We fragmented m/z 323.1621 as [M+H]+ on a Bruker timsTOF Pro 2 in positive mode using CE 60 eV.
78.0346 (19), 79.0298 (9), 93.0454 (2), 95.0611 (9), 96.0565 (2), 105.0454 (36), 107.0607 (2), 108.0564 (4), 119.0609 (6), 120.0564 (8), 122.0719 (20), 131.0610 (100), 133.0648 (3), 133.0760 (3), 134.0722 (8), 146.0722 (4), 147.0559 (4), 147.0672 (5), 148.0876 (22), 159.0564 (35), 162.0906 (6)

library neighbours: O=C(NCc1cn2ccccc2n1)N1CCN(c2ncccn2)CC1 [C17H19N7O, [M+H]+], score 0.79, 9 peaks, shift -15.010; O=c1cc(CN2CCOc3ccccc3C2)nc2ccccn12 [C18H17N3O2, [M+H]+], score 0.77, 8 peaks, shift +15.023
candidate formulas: C17H18N6O (+1.9 ppm), C16H31ClS2 (-2.3 ppm), C21H22O3 (-6.4 ppm), C14H28ClN2O2P (-8.9 ppm); 39 CHNOPSFCl formulas within 10 ppm
formula: C17H18N6O
fragments: 159.0564 C9H7N2O+, 148.0876 C8H10N3+, 131.0610 C8H7N2+, 122.0719 C6H8N3+, 105.0454 C6H5N2+
name: 2-{[4-(pyrazin-2-yl)piperazin-1-yl]methyl}-4H-pyrido[1,2-a]pyrimidin-4-one
smiles: C1CN(Cc2cc(=O)n3ccccc3n2)CCN1c1cnccn1
